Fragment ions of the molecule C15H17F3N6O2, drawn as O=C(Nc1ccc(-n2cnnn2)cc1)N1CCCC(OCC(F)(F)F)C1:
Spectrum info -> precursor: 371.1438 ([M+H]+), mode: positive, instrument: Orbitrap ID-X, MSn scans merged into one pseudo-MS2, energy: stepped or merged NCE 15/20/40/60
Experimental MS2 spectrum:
BEGIN PEAKS
42.0338 [4] (C2H4N+)
55.0542 [8] (C4H7+)
56.0494 [49] (C3H6N+)
67.0541 [8] (C5H7+)
82.0285 [2] (C4H4NO+)
82.0650 [4] (C5H8N+)
84.0807 [95] (C5H10N+)
110.0600 [4] (C6H8NO+)
132.0555 [8]
160.0505 [3]
184.0944 [100] (C7H13F3NO+)
188.0568 [6] (C8H6N5O+)
210.0738 [26] (C8H11F3NO2+)
243.1242 [4]
343.1380 [8]
371.1431 [4] (C15H18F3N6O2+)
END PEAKS
